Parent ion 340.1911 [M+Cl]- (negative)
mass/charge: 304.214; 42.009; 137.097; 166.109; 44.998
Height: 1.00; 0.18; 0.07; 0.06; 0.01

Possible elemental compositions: C16H27N5O (+0.5 ppm), C13H28FN5O2 (-3.3 ppm), C15H31NO5 (+4.8 ppm), C14H32N3O2P (-5.0 ppm); 5 CHNOPSFCl formulas within 5 ppm. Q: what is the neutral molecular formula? C16H27N5O. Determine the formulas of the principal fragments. 304.214 C16H26N5O-; 166.109 C7H12N5-; 137.097 C9H13O-. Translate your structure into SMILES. CC1CCCCC1CC(=O)N1CCCC(Cc2nn[nH]n2)C1. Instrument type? Orbitrap ID-X. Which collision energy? NCE 15/20/60 merged.
